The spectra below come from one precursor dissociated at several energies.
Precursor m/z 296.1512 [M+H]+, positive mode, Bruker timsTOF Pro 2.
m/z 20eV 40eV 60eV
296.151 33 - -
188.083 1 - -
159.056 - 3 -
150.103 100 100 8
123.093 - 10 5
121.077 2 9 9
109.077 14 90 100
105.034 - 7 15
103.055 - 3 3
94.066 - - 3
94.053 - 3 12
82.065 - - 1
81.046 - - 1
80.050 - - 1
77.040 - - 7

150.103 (C8H12N3+) is most intense at low collision energy but is overtaken by 109.077 (C6H9N2+) at high collision energy.
Fragments: 150.103 C8H12N3+; 109.077 C6H9N2+; 94.053 C5H6N2+
Formula: C16H17N5O
Smiles: c12ncn(C)c1CCN(Cc1nnc(-c3ccccc3)o1)C2
Name: 2-({1-methyl-1H,4H,5H,6H,7H-imidazo[4,5-c]pyridin-5-yl}methyl)-5-phenyl-1,3,4-oxadiazole
